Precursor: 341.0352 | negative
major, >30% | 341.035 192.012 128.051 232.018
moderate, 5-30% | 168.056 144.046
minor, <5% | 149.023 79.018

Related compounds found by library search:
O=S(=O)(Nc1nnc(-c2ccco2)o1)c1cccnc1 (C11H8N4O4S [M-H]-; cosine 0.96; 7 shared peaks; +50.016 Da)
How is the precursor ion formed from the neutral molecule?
[M-H]-
Formula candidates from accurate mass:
C15H10N4O4S (+0.6 ppm), C12H9ClF2N6O2 (-5.5 ppm), C16H11N2O5P (+5.6 ppm), C9H18ClF2O7P (-6.4 ppm), C11H6N10O2S (+8.4 ppm); 126 CHNOPSFCl formulas within 10 ppm
What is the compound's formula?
C15H10N4O4S
Interpret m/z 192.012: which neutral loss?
C6H3N3O2
Candidate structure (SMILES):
O=S(=O)(Nc1nnc(-c2ccco2)o1)c1cccc2ncccc12
Instrument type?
Bruker timsTOF Pro 2
CE:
20/40/60 eV combined
CCS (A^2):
175.6
